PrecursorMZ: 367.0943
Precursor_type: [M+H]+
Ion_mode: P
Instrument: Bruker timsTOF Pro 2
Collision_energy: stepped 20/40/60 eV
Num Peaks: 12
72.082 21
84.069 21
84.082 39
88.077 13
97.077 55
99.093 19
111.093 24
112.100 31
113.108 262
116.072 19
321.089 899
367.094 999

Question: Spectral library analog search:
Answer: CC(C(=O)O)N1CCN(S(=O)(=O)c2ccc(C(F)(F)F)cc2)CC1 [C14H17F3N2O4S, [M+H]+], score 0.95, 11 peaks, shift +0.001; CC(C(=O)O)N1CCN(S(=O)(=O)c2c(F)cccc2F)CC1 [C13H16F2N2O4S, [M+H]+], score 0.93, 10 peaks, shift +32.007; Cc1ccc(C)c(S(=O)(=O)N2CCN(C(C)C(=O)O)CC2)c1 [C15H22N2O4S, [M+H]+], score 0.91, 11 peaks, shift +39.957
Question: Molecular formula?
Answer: C14H17F3N2O4S
Question: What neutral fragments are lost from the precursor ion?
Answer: CH2O2 (formic acid (or H2O + CO)) to 321.089
Question: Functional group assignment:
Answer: carboxylic acid, tertiary amine, sulfonamide, benzene ring, piperazine, trifluoromethyl
Question: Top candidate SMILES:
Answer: CC(C(=O)O)N1CCN(S(=O)(=O)c2cccc(C(F)(F)F)c2)CC1
